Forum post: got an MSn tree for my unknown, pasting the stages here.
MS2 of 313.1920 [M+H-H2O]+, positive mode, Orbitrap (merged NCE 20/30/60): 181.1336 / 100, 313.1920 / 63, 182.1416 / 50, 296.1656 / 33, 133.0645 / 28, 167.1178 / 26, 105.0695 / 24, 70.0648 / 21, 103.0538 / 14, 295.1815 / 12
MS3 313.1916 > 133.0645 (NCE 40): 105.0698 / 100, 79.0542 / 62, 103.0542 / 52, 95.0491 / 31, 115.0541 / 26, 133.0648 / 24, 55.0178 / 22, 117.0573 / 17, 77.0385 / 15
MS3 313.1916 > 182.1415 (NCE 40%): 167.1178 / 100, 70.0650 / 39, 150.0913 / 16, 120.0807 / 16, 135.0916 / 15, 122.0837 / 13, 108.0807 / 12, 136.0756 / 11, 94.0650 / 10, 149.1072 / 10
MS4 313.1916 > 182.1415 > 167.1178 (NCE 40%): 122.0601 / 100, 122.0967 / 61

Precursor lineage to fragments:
C19H25N2O2+ -(C10H16N2O)-> C9H9O+
C19H25N2O2+ -(C9H7O)-> C10H18N2O+ -(CH3)-> C9H15N2O+
{"formula": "C19H26N2O3", "smiles": "C1CCOC2C1C(N)(C(=O)NC1c3ccccc3CC1O)C2(C)C"}
